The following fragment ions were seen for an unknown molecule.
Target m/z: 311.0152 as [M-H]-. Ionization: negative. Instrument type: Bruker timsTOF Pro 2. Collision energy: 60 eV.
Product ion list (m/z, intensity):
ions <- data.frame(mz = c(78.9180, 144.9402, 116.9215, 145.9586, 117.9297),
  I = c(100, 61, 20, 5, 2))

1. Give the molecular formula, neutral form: C11H13BrN4O2
2. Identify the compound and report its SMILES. CCc1cnc(NC(=O)c2c(Br)cnn2CC)o1
